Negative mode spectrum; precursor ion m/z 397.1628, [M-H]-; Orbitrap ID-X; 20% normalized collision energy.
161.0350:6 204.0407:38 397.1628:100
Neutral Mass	398.1703
Formula	C19H22N6O4
Fragments	204.0407 C9H6N3O3-, 161.0350 C8H5N2O2-
Smiles	c1(C(=O)NCCC(=O)NCCCc2cn[nH]c2C)cc2cccc([N+](=O)[O-])c2[nH]1
